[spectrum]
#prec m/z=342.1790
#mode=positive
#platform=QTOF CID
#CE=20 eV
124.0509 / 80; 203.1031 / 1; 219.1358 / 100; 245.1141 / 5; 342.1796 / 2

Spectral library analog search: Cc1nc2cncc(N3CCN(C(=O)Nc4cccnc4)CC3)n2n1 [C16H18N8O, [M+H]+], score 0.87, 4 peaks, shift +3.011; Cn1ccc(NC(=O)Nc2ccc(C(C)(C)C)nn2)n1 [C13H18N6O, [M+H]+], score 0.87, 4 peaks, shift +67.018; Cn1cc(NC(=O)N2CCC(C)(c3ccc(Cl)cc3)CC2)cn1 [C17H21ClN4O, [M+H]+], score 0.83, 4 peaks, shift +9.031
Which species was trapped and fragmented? [M+H]+
Formula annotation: C15H19N9O
Structure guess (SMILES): Cc1nc2cncc(N3CCN(C(=O)Nc4ccn(C)n4)CC3)n2n1
